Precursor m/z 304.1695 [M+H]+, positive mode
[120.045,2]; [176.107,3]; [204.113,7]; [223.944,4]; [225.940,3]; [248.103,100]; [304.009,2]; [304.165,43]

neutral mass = 303.1623
candidate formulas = C13H22F5NO (+0.2 ppm), C21H21NO (-0.3 ppm), C11H19F2N7O (+1.0 ppm), C8H20F3N7O2 (-2.8 ppm), C18H22FNO2 (-4.1 ppm); 10 CHNOPSFCl formulas within 5 ppm
formula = C21H21NO
instrument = Orbitrap ID-X
collision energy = NCE 20
